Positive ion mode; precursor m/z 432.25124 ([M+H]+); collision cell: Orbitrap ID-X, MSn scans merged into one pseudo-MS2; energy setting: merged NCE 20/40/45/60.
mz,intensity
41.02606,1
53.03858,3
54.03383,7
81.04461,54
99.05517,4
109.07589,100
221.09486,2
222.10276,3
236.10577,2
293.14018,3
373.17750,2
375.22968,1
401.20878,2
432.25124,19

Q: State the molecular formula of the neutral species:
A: C24H29N7O
Q: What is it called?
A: CBP/p300-IN-3
Q: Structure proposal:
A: CCN(CC)c1ccc(-c2nc3cc(C(=O)NC)ccc3n2Cc2ccn(CC)n2)cn1
